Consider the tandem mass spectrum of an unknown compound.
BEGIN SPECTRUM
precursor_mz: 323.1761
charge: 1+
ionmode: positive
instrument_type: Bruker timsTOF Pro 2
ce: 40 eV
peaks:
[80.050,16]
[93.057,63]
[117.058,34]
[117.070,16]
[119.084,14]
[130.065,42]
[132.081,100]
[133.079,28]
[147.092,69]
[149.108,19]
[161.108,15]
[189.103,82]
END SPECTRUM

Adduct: [M+H]+
Neutral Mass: 322.1681
Precursor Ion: C20H23N2O2+
Fragments: 189.103 C11H13N2O+, 149.108 C9H13N2+, 147.092 C9H11N2+, 132.081 C9H10N+, 130.065 C9H8N+, 117.058 C8H7N+, 93.057 C6H7N+, 80.050 C5H6N+
Formula: C20H22N2O2
Rdbe: 11
Groups: amide; benzene ring; pyridine; pyrrolidine
Smiles: O=C(COc1ccc2c(c1)CCC2)N1CCCC1c1ccccn1
